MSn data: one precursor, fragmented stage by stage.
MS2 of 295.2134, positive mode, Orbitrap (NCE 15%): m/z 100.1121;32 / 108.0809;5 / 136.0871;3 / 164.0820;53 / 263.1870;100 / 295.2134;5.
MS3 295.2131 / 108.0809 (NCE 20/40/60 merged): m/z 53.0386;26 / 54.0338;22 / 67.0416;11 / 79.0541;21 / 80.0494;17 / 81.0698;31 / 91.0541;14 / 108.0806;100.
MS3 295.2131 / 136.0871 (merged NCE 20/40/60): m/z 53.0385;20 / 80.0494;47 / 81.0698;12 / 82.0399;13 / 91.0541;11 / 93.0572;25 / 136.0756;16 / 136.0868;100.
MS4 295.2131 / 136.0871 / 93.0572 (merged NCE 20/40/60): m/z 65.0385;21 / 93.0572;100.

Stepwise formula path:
C15H27N4O2+, minus C8H17N3O2 gives C7H10N+
C15H27N4O2+, minus C8H17NO2 gives C7H10N3+, minus CH3N2 gives C6H7N+
{"adduct": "[M+H]+", "formula": "C15H26N4O2", "smiles": "CCC(CC)(CNC(=O)C1(Cc2cn[nH]n2)CCC1)OC", "name": "N-(2-ethyl-2-methoxybutyl)-1-[(1H-1,2,3-triazol-5-yl)methyl]cyclobutane-1-carboxamide"}
